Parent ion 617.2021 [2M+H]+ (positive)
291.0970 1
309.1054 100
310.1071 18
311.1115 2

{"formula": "C15H14F2N2O3", "precursor_ion": "C30H29F4N4O6+", "instrument": "Bruker timsTOF Pro 2", "collision_energy": "20 eV", "ccs": "242.8"}
